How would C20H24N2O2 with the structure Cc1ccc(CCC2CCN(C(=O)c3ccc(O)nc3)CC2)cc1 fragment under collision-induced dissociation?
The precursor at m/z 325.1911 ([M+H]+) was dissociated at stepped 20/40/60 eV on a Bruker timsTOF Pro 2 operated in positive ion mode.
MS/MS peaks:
> 30 % at m/z 122.024 [C6H4NO2+], 325.192 [C20H25N2O2+].
5–30 % at m/z 94.029 [C5H4NO+], 105.070 [C8H9+], 124.040 [C6H6NO2+], 202.159 [C14H20N+], 204.175 [C14H22N+].
≤ 5 % at m/z 106.029 [C6H4NO+], 131.086 [C10H11+].
